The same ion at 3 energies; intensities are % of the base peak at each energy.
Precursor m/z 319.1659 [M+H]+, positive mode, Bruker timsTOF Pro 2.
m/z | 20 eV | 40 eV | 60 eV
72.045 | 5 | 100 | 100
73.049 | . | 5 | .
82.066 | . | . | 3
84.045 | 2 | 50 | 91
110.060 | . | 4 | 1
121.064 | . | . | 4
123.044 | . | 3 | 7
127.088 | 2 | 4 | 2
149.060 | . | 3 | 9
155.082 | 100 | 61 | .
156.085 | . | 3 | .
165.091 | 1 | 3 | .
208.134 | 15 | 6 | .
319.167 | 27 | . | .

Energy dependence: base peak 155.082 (C7H11N2O2+) at low CE -> 72.045 (C3H6NO+) at high CE.
FRAGMENTS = 208.134 C12H18NO2+, 155.082 C7H11N2O2+, 84.045 C4H6NO+, 72.045 C3H6NO+
FORMULA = C17H22N2O4
SMILES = C1CC(=O)NC1C(=O)NCCOc1cccc2c1OC(C)(C)C2
